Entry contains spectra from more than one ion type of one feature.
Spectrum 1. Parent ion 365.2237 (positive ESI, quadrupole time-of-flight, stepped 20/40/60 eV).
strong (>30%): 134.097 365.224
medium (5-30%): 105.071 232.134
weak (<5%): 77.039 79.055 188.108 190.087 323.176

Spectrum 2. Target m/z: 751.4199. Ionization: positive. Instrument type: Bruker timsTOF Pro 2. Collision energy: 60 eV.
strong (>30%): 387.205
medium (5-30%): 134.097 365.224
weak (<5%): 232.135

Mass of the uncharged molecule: 364.2164 from 365.2237 as [M+H]+, 364.2153 from 751.4199 as [2M+Na]+.
- Give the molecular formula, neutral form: C23H28N2O2
- Major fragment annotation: from the [2M+Na]+ precursor, 387.205 C23H28N2NaO2+; 134.097 C9H12N+
- Deduced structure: c1(C)cccc(C(C)C)c1NC(=O)C1CC(=O)N(c2cccc(C)c2C)C1
